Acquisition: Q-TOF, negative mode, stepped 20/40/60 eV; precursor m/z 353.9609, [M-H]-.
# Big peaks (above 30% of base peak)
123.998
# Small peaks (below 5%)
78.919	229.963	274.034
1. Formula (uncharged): C14H11BrFNO2S
2. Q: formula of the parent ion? C14H10BrFNO2S-
3. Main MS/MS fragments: 229.963 C8H6BrFNO-; 123.998 C6H4OS-; 78.919 Br-
4. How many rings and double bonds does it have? 9
5. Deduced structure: NC(=O)C(Sc1ccc(O)cc1)c1ccc(Br)cc1F
